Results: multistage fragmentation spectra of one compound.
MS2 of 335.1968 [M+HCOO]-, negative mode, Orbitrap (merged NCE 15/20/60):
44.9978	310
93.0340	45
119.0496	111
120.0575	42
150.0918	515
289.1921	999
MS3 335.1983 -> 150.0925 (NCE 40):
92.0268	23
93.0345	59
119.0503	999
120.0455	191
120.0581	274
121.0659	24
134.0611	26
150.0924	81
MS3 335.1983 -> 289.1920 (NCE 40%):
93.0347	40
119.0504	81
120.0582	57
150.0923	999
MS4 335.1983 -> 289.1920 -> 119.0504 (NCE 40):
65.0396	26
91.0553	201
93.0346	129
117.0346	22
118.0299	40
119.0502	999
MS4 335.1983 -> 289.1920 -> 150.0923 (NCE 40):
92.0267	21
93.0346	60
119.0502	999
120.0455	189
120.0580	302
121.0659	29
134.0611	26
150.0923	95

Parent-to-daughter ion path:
C18H27N2O4- -(C9H15NO3)-> C9H12NO-
C18H27N2O4- -(CH2O2)-> C17H25N2O2- -(C9H18N2O)-> C8H7O-
C18H27N2O4- -(CH2O2)-> C17H25N2O2- -(C8H13NO)-> C9H12NO-
formula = C17H26N2O2
smiles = CC(c1cccc(O)c1)N(C)C(=O)NC1CCCCCC1
